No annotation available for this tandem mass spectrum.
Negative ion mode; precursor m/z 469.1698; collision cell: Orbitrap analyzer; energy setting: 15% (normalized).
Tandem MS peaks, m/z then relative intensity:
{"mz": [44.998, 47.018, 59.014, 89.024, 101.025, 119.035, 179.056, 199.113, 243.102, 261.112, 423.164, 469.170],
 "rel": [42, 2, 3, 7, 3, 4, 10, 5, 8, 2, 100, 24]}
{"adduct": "[M+HCOO]-", "precursor_ion": "C22H29O11-", "fragments": "423.164 C21H27O9-; 243.102 C15H15O3-; 179.056 C6H11O6-; 89.024 C3H5O3-; 44.998 CHO2-", "neutral_losses": "CH2O2 (formic acid from the adduct) to 423.164", "diagnostic_ions": "59.014 = acetate or sugar cross-ring ion", "formula": "C21H28O9", "class": "Organic oxygen compounds > Organooxygen compounds > Carbohydrates and carbohydrate conjugates", "np_class": "Terpenoids / Sesquiterpenoids", "smiles": "CC1=C2C(=O)C=C(COC3OC(CO)C(O)C(O)C3O)C2C2OC(=O)C(C)C2CC1", "name": "Crepidiaside B"}
